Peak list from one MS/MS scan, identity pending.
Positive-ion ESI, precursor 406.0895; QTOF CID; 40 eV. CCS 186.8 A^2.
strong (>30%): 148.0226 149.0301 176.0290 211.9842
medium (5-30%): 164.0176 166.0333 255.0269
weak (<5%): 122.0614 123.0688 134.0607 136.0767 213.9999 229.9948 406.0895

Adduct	[M+H]+
Formula	C18H19N3O4S2
Smiles	COc1ccc(NC(=O)CN(C)S(=O)(=O)c2ccc3nc(C)sc3c2)cc1
